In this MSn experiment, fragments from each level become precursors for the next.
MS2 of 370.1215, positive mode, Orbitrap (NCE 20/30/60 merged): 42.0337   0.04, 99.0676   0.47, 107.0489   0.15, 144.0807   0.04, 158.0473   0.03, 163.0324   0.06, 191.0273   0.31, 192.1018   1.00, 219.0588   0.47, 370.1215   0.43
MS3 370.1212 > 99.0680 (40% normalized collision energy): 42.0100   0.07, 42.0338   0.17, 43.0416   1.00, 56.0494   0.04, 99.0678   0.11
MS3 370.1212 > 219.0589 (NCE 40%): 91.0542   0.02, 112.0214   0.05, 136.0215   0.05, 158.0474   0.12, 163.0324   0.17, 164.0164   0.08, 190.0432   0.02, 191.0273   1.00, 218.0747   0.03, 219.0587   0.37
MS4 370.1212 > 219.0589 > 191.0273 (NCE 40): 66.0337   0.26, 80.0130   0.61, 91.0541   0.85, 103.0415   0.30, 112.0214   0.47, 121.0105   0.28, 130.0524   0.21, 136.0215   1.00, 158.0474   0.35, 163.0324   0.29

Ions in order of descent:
C19H20N3O3S+ -(C14H11N2O2S)-> C5H9NO+
C19H20N3O3S+ -(C8H9NO2)-> C11H11N2OS+ -(C2H4)-> C9H7N2OS+
1. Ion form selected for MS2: [M+H]+
2. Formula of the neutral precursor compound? C19H19N3O3S
3. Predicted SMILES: O=C(COc1ccccc1)NCCCn1nc(-c2cccs2)ccc1=O
